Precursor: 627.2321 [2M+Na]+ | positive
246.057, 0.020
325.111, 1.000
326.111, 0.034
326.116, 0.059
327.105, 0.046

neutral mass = 302.1201
formula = C15H18N4OS
instrument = Bruker timsTOF Pro 2
collision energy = 20/40 eV combined
